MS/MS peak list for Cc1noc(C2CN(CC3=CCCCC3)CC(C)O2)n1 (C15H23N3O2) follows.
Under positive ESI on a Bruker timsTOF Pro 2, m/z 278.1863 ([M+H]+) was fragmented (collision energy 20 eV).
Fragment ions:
95.0863 (68, C7H11+), 100.0765 (9, C5H10NO+), 182.0928 (4, C8H12N3O2+), 184.1087 (100, C8H14N3O2+), 278.1867 (52, C15H24N3O2+)
